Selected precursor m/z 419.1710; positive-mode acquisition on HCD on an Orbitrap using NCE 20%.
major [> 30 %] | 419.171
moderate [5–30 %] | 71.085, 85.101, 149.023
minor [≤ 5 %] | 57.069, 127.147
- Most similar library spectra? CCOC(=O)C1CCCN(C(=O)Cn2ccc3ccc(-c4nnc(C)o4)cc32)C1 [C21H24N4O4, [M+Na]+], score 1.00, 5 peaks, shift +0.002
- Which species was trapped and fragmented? [M+H]+
- Monoisotopic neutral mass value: 418.1641
- Which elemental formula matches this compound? C23H22N4O4
- PRECURSOR_FORMULA: C23H23N4O4+
- Fragment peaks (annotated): 149.023 C8H5O3+
- Write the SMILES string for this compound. COc1cc(C(=O)Nc2ccc(-c3cn4ccc(C)nc4n3)cc2)cc(OC)c1OC
